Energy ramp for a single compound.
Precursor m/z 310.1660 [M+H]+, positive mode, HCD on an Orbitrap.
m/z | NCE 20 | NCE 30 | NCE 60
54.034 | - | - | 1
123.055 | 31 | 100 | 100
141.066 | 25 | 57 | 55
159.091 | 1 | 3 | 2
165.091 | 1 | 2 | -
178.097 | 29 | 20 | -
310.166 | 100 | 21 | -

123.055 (C6H7N2O+) becomes the base peak at high energy, while 310.166 (C17H20N5O+) holds that role at low energy.
Fragments	178.097 C9H12N3O+, 123.055 C6H7N2O+
Formula	C17H19N5O
Smiles	c1cccc2c1nc(C)n2C1CN(C(=O)c2cc(C)n(C)n2)C1
